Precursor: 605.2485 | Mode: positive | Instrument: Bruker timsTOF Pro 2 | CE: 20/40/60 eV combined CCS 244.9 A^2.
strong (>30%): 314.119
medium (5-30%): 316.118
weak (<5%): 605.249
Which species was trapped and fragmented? [2M+Na]+
Best-fit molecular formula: C16H21NO2S
Identify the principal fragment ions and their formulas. 314.119 C16H21NNaO2S+
